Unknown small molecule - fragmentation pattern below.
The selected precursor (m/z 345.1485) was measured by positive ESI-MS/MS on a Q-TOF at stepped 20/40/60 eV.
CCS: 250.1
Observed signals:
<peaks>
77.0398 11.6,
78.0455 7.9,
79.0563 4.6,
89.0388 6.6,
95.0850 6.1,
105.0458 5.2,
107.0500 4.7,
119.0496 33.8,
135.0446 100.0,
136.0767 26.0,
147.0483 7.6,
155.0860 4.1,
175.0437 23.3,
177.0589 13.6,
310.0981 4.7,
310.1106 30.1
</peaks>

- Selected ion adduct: [M+NH4]+
- Which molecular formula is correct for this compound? C15H21NO5S
- Structure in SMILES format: O=C(O)c1cccc(CNS(=O)(=O)CCC2CCOCC2)c1
